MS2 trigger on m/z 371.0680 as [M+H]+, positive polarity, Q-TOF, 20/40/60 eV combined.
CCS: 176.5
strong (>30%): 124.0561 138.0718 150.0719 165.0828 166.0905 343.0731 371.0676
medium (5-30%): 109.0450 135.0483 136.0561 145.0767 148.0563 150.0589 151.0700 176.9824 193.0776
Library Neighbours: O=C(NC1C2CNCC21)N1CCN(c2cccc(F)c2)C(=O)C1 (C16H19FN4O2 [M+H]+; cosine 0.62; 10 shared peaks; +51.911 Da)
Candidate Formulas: C16H13F3N2O3S (+2.2 ppm), C13H18Cl2F2N4S (+2.7 ppm), C18H11F5O3 (-5.7 ppm); 179 CHNOPSFCl formulas within 10 ppm
Formula: C16H13F3N2O3S
Rdbe: 10
Smiles: O=S(=O)(c1c(F)cccc1F)N1CCN(c2cccc(F)c2)C(=O)C1
